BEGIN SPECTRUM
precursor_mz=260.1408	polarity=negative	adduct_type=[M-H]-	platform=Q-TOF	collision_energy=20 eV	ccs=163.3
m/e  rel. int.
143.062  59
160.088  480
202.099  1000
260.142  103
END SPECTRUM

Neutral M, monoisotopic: 261.1477. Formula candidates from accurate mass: C14H19N3O2 (+1.3 ppm), C11H20FN3O3 (-3.0 ppm), C9H20ClN7 (+4.6 ppm), C12H24NO3P (-5.0 ppm), C9H19F4N3O (+6.3 ppm); 8 CHNOPSFCl formulas within 10 ppm. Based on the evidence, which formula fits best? C14H19N3O2. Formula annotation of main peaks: 202.099 C11H12N3O-; 160.088 C9H10N3-; 143.062 C9H7N2-. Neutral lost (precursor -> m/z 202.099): C3H6O. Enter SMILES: CC(NC(=O)CC(C)(C)O)c1nc2ccccc2[nH]1.
